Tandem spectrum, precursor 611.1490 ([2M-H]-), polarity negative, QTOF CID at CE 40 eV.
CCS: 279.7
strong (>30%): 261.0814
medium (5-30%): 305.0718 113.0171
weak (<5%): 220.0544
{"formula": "C13H14N4O3S", "groups": "carboxylic acid, amide, pyrazole, thiazole", "smiles": "C(=O)(O)c1csc(CNC(=O)c2cnn3c2CCCC3)n1"}
